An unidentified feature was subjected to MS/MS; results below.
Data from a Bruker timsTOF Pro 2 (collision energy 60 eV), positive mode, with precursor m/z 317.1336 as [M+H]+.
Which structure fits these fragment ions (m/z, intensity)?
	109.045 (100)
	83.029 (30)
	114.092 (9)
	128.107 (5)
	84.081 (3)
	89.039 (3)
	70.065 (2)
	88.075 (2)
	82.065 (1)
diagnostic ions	109.045 = fluorobenzyl
formula	C14H21FN2O3S
groups	tertiary amine, sulfonamide, benzene ring, morpholine, aryl fluoride
smiles	O=S(=O)(NCC(C)N1CCOCC1)c1cc(F)ccc1C
